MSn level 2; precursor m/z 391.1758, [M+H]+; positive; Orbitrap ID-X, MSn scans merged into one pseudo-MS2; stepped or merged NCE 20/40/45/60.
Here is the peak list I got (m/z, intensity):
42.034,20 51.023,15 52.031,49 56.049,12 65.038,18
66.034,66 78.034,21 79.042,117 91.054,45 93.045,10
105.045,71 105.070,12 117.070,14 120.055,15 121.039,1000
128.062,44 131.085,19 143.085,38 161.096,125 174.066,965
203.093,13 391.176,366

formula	C22H22N4O3
smiles	O=C(N1CC(c2nc(-c3ccncc3)no2)C1)C1(c2ccccc2)CCOCC1
